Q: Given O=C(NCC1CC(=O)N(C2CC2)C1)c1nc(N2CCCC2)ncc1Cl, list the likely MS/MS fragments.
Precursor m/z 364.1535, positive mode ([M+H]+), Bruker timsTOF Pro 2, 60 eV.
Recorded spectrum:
strong (>30%): 140.0015 [C5H3ClN3+] 182.0488 [C8H9ClN3+]
medium (5-30%): 85.9795 112.9909 [C4H2ClN2+] 128.0015 [C4H3ClN3+] 142.0172 [C5H5ClN3+] 153.0222 [C7H6ClN2+]
weak (<5%): 100.9907 139.0063 [C6H4ClN2+] 146.0718 [C8H8N3+] 147.0797
CCS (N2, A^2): 179.9
